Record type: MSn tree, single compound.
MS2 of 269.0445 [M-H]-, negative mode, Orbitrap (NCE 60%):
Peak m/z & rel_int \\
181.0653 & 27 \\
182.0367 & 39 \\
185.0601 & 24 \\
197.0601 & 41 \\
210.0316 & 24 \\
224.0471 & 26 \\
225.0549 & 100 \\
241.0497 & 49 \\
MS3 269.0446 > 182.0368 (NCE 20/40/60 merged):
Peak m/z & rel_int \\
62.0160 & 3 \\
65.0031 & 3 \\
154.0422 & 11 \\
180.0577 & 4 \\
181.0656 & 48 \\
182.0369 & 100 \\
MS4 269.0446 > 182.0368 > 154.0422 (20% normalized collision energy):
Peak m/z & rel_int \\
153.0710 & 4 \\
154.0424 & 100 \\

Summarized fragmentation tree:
C15H9O5- -(C3H3O3)-> C12H6O2- -(CO)-> C11H6O-
Composition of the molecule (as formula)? C15H10O5. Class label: Benzenoids > Anthracenes > Anthraquinones. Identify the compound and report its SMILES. O=C1c2cc(C)cc(O)c2C(=O)c2c(O)cc(O)cc21. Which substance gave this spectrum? emodin.
